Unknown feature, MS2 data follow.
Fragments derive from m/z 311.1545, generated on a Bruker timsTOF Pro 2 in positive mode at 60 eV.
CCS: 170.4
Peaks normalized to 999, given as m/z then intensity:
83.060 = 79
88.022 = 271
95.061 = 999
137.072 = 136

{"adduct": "[M+H]+", "neutral_mass": "310.1463", "precursor_ion": "C14H23N4O2S+", "fragments": "137.072 C7H9N2O+; 95.061 C5H7N2+; 88.022 C3H6NS+; 83.060 C4H7N2+", "formula": "C14H22N4O2S", "rdbe": "6", "groups": "amide; thioether; pyrazole", "smiles": "CCN(C)C(=O)C1CSCN1C(=O)CCc1cnn(C)c1"}
